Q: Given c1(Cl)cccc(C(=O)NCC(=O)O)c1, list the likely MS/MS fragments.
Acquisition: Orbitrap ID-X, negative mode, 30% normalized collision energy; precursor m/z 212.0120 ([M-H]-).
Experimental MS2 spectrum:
**big peaks, > 30 %** 168.0219, 111.0004, 132.0452
**mid-size peaks, 5–30 %** 120.0452, 212.0119, 154.9902, 141.0110
**small peaks, ≤ 5 %** 102.0346
